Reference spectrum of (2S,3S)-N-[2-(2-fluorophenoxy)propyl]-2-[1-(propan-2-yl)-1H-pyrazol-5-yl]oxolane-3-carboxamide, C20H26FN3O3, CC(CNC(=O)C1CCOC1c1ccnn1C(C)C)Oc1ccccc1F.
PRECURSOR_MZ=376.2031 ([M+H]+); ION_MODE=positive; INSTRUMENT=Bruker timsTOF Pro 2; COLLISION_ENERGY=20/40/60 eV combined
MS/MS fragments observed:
| m/z | rel. int. | ion |
|---|---|---|
| 81.045 | 132 | C4H5N2+ |
| 92.050 | 50 | C6H6N+ |
| 94.066 | 135 | C6H8N+ |
| 109.076 | 56 | C6H9N2+ |
| 119.061 | 174 |  |
| 121.077 | 831 |  |
| 139.087 | 436 |  |
| 147.056 | 79 | C8H7N2O+ |
| 165.066 | 171 |  |
| 170.098 | 118 | C9H13FNO+ |
| 334.157 | 153 | C17H21FN3O3+ |
| 376.204 | 999 | C20H27FN3O3+ |
